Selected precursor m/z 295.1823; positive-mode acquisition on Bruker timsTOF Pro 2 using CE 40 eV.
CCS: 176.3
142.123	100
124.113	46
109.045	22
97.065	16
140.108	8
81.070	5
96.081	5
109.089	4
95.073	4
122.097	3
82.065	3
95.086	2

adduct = [M+H]+
formula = C16H23FN2O2
smiles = CC(O)C1CCN(CC(=O)NCc2ccc(F)cc2)CC1
name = N-[(4-fluorophenyl)methyl]-2-[4-(1-hydroxyethyl)piperidin-1-yl]acetamide
